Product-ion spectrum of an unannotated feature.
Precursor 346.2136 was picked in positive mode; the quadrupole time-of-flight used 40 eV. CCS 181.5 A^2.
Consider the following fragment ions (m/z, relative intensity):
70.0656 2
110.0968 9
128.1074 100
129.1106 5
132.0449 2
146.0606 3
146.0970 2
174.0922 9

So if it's [M+H]+, the molecule itself is 346.2136 - 1.0073 = 345.2063 Da.
Elemental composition C19H27N3O3 (+3.1 ppm, RDBE 8), picked from 26 formulas within 10 ppm.
Product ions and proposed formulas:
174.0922 C11H12NO+, loss of C8H16N2O2
146.0606 C9H8NO+, loss of C10H20N2O2
128.1074 C7H14NO+, loss of C12H14N2O2
110.0968 C7H12N+, loss of C12H16N2O3
Annotated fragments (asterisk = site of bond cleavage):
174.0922 *Cc1cccc(NC(=O)C2CC2)c1
146.0606 *CC(=O)NCc1cccc(*)c1
128.1074 *CN1CC(C)OC(C)C1
Structure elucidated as CC1CN(CC(=O)NCc2cccc(NC(=O)C3CC3)c2)CC(C)O1; its formula is C19H27N3O3.
